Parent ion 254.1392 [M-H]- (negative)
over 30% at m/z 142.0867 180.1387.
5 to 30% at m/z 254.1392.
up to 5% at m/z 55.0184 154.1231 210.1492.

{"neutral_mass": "255.1471", "candidate_formulas": "C8H22ClN5O2 (+1.1 ppm), C11H23F2NOS (-1.4 ppm), C13H21NO4 (-2.3 ppm), C14H22FNS (+3.0 ppm); 5 CHNOPSFCl formulas within 5 ppm", "formula": "C13H21NO4", "precursor_ion": "C13H20NO4-", "groups": "carboxylic acid; amide; piperidine", "smiles": "CC1CCCN(C(=O)C2CCCOC2)C1C(=O)O", "instrument": "Orbitrap ID-X", "collision_energy": "NCE 30"}
